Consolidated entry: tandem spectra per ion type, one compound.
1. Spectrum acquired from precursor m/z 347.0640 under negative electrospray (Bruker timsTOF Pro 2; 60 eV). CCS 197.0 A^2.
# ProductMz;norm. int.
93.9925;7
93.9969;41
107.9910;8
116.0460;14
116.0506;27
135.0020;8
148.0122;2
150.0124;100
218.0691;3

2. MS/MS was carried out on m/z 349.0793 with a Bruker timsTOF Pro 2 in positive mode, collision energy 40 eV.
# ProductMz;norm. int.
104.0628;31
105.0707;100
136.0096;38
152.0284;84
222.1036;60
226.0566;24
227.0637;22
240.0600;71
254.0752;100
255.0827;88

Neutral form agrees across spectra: 348.0713 from 347.0640 as [M-H]-; 348.0720 from 349.0793 as [M+H]+.
Formula: C15H16N4O2S2
Fragments: from the [M-H]- precursor, 150.0124 C6H4N3S-; 135.0020 C6H3N2S-; 116.0506 C8H6N-; 93.9969 CH4NO2S-
Smiles: O=S(=O)(Cc1ccccc1CNc1ncnc2ccsc12)NC
